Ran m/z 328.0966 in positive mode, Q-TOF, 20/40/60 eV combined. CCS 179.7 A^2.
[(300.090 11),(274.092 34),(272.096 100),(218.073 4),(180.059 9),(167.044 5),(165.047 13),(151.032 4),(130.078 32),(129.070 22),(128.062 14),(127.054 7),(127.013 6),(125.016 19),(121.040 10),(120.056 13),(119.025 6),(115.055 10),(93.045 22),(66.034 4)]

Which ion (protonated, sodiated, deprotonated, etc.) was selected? [M+H]+. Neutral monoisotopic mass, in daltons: 327.0887. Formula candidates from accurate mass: C16H14ClN5O (+1.9 ppm), C14H13N7OS (-2.8 ppm), C10H19Cl2N5O3 (+8.6 ppm); 66 CHNOPSFCl formulas within 10 ppm. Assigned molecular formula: C16H14ClN5O. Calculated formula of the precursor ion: C16H15ClN5O+. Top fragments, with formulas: 165.047 C10H10Cl+, 130.078 C10H10+, 129.070 C10H9+, 128.062 C10H8+, 125.016 C7H6Cl+. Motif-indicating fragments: 125.016 = chlorobenzyl. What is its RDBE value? 12. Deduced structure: O=C(c1ccc2nnnn2c1)N1CCC(c2cccc(Cl)c2)C1.
